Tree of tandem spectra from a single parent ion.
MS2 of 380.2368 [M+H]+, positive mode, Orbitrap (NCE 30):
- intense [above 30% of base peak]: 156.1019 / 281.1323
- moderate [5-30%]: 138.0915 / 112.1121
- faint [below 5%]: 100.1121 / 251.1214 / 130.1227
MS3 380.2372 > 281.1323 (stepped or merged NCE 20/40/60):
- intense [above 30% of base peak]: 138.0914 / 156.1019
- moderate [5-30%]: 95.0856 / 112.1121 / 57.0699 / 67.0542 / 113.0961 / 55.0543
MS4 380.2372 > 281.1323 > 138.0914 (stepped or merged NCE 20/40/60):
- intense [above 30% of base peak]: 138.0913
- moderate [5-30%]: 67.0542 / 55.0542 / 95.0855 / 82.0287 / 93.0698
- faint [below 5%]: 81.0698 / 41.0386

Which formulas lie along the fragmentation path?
C20H34N3O2S+ -(C6H13N)-> C14H21N2O2S+ -(C6H9NOS)-> C8H12NO+
Question: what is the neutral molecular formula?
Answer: C20H33N3O2S
Question: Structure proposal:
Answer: CC1CCN(C(CNC(=O)N2CCC(O)C(C)(C)C2)c2cccs2)CC1
